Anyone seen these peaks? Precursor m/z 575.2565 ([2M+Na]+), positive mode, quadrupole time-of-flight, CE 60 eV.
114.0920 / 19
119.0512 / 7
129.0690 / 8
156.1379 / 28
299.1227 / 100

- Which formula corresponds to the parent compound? C12H16N6O2
- Fragment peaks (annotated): 299.1227 C12H16N6NaO2+
- Structure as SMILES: CCn1nccc1C1OCCC1NC(=O)c1nc[nH]n1
